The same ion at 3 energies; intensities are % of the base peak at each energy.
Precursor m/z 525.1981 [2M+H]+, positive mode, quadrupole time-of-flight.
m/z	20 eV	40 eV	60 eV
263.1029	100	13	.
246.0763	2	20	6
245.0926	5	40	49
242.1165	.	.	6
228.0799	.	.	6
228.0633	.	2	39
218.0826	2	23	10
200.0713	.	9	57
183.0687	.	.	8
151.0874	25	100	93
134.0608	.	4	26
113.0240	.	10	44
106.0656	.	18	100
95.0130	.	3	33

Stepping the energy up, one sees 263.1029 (C13H15N2O4+) lose its lead to 106.0656 (C7H8N+).
Label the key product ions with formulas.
263.1029 C13H15N2O4+; 246.0763 C13H12NO4+; 245.0926 C13H13N2O3+; 218.0826 C12H12NO3+; 200.0713 C12H10NO2+; 151.0874 C8H11N2O+; 134.0608 C8H8NO+; 113.0240 C5H5O3+
Molecular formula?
C13H14N2O4
Annotation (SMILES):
NC(=O)Cc1ccc(NC(=O)C2(C(=O)O)CC2)cc1
Compound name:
1-{[4-(carbamoylmethyl)phenyl]carbamoyl}cyclopropane-1-carboxylic acid
